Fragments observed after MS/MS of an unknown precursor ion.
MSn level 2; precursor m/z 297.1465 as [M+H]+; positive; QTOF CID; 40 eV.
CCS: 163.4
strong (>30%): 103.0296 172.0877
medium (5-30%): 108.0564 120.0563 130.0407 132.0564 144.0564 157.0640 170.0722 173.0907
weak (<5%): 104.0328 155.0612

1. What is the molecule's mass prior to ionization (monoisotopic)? 296.1386
2. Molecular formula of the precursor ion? C15H17N6O+
3. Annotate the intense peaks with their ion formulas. 172.0877 C10H10N3+; 130.0407 C7H4N3+; 103.0296 C6H3N2+
4. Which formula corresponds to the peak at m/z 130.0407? C7H4N3+
5. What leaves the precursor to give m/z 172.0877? C5H7N3O
6. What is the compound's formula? C15H16N6O
7. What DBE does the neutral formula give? 11
8. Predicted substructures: amide, nitrile, pyridine, pyrrolidine, pyrazole
9. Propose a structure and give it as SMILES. CC(=O)Nc1ccn(C2CCN(c3cccc(C#N)n3)C2)n1
10. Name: N-{1-[1-(6-cyanopyridin-2-yl)pyrrolidin-3-yl]-1H-pyrazol-3-yl}acetamide
